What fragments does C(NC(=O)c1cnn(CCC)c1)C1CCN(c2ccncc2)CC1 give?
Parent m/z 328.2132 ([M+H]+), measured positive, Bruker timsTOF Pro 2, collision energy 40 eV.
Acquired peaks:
| m/z | rel. int. |
|---|---|
| 95.0247 | 30 |
| 108.0688 | 3 |
| 137.0718 | 100 |
| 175.1239 | 6 |
| 192.1506 | 2 |
| 286.1674 | 4 |
| 328.2140 | 28 |
Ion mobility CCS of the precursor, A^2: 191.1
